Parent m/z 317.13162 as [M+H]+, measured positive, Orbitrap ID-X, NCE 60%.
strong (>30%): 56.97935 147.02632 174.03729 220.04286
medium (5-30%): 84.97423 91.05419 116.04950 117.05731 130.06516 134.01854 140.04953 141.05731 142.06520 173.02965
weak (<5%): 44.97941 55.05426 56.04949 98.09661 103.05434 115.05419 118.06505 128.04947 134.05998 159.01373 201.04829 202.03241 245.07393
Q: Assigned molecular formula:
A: C17H20N2O2S
Q: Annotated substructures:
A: amide; benzene ring; thiazole
Q: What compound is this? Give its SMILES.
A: Cc1ccccc1-c1nc(C(=O)N2CCOCC(C)C2)cs1
